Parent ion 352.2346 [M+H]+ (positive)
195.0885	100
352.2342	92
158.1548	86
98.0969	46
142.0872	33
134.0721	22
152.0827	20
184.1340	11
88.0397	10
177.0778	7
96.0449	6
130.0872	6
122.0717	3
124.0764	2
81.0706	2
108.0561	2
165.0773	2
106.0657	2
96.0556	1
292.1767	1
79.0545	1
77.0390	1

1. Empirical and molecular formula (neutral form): C17H29N5O3
2. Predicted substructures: urea
3. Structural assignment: CCCOC1CCCN(C(=O)NCc2nnc(C3CCCO3)[nH]2)CC1
4. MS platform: Bruker timsTOF Pro 2
5. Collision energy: stepped 20/40/60 eV
6. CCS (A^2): 185.9
